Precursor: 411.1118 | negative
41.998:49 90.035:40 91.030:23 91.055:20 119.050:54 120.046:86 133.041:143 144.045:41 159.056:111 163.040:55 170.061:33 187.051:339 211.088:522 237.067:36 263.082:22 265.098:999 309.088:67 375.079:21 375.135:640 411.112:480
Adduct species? [M+Cl]-
Formula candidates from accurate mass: C22H20N2O4 (+0.2 ppm), C13H30FN2O3PS2 (+1.2 ppm), C20H25O5P (-4.2 ppm), C21H25ClO4 (-4.6 ppm), C12H22Cl2N10 (+4.8 ppm); 57 CHNOPSFCl formulas within 5 ppm
Empirical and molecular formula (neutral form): C22H20N2O4
Identify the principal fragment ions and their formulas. 375.135 C22H19N2O4-, 265.098 C16H13N2O2-, 211.088 C13H11N2O-, 163.040 C9H7O3-, 159.056 C9H7N2O-, 133.041 C7H5N2O-, 120.046 C7H6NO-, 119.050 C8H7O-
Diagnostic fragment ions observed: 41.998 = cyanate
Structure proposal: O=C(Nc1cccc(NC(=O)C2C3CC4OC(=O)C2C4C3)c1)c1ccccc1
Instrument: Orbitrap ID-X, MSn scans merged into one pseudo-MS2
Which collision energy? stepped or merged NCE 15/20/40/60
